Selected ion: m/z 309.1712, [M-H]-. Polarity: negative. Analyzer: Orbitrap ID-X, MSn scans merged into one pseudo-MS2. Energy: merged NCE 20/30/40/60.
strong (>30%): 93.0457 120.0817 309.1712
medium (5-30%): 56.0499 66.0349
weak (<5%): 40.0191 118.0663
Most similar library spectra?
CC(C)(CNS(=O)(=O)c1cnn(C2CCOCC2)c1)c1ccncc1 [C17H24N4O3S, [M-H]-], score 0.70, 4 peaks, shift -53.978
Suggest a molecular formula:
C18H22N4O
Key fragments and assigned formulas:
120.0817 C8H10N-; 118.0663 C8H8N-; 93.0457 C5H5N2-; 66.0349 C4H4N-; 56.0499 C3H6N-; 40.0191 C2H2N-
What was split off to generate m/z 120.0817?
C10H11N3O
Substructures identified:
urea; benzene ring; pyridine
Molecular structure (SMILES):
Cc1ccc(NC(=O)N(C)C2CN(c3ccccn3)C2)cc1C
